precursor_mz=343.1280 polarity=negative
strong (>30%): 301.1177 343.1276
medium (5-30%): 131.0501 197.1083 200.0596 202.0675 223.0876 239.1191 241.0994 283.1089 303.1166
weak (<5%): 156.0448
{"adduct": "[M-H]-", "formula": "C16H19F3N2O3", "fragments": "303.1166 C16H16FN2O3-; 301.1177 C14H16F3N2O2-; 283.1089 C16H15N2O3-; 239.1191 C15H15N2O-; 202.0675 C12H9FNO-; 197.1083 C13H13N2-; 131.0501 C9H7O-", "neutral_losses": "C2H2O (ketene) to 301.1177", "groups": "amide; alcohol; benzene ring; pyrrolidine; trifluoromethyl", "smiles": "CC(=O)N1CC(O)CC1C(=O)NC(c1cccc(C)c1)C(F)(F)F", "instrument": "Bruker timsTOF Pro 2", "collision_energy": "20/40/60 eV combined", "ccs": "175.6"}
